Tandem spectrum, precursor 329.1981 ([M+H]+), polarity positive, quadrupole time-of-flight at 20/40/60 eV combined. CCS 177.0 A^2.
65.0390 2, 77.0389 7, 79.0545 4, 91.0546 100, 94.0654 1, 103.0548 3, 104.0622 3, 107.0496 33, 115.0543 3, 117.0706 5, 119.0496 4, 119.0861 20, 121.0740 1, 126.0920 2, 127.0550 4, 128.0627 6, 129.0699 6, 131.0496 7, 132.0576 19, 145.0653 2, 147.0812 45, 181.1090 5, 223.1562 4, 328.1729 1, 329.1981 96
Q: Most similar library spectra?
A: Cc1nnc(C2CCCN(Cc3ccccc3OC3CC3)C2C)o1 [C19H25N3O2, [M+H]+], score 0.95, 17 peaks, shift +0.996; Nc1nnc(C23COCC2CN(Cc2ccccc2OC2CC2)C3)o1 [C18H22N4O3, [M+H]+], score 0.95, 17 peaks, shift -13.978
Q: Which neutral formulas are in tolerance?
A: C15H25FN4O3 (-0.7 ppm), C18H24N4O2 (+2.7 ppm), C14H29FO7 (+3.3 ppm), C15H28ClF3N2 (+4.6 ppm), C11H29FN6S2 (+8.9 ppm); 29 CHNOPSFCl formulas within 10 ppm
Q: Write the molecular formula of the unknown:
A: C18H24N4O2
Q: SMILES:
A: O(c1ccccc1CN1CC(OC)C(c2cn(C)nn2)C1)C1CC1
